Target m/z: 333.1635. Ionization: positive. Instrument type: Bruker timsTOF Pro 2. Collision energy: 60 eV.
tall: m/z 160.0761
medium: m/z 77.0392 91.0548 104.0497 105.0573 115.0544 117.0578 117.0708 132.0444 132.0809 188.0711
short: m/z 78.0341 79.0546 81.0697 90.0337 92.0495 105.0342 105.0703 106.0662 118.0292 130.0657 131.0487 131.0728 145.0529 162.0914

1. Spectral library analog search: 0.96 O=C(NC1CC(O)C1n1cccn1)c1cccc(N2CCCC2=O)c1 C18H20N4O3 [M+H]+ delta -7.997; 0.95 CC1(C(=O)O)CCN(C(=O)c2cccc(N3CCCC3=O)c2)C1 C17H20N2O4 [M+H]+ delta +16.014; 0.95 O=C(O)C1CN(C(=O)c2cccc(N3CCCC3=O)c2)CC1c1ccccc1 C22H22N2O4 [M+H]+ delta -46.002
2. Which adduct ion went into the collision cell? [M+H]+
3. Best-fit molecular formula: C18H24N2O2S
4. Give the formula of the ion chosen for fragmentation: C18H25N2O2S+
5. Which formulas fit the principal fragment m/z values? 188.0711 C11H10NO2+; 160.0761 C10H10NO+; 132.0809 C9H10N+; 132.0444 C8H6NO+; 117.0708 C9H9+; 117.0578 C8H7N+; 115.0544 C9H7+; 104.0497 C7H6N+
6. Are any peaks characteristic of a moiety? 77.0392 = phenyl
7. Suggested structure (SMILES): C1CCCC(SC)CN1C(=O)c1cccc(N2CCCC2=O)c1
